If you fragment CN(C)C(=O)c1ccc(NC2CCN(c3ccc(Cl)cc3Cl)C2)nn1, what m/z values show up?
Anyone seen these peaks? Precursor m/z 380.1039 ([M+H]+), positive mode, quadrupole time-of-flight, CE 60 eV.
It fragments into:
strong (>30%): 173.988 [C7H6Cl2N+] 72.045 [C3H6NO+] 171.972 [C7H4Cl2N+] 120.056 [C6H6N3+] 144.961 [C6H3Cl2+] 191.094 [C9H11N4O+]
medium (5-30%): 111.000 [C6H4Cl+] 134.071 [C7H8N3+] 164.027 [C9H7ClN+] 214.019 [C10H10Cl2N+] 151.019 138.011 [C7H5ClN+] 212.005 [C10H8Cl2N+] 122.036 [C5H4N3O+] 108.985 [C6H2Cl+] 177.036 107.061 146.072 [C8H8N3+] 135.996 [C7H3ClN+]
